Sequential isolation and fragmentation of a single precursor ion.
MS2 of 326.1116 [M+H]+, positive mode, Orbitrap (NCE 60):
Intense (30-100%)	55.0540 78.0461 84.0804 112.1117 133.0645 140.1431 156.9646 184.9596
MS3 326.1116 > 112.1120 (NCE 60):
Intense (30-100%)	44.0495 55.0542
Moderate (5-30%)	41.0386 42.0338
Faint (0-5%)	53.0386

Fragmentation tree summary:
C16H25BrNO+ -(C9H11BrO)-> C7H14N+
Formula	C16H24BrNO
Smiles	CC1CCCCN1CCCCOc1ccccc1Br
